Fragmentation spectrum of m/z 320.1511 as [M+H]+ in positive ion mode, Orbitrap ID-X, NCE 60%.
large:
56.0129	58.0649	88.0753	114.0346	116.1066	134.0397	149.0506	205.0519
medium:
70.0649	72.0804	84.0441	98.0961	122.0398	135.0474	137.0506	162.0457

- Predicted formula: C15H18FN5O2
- RDBE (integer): 9
- Putative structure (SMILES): CC1COCCCN1C(=O)Nc1ccn(-c2ncccc2F)n1
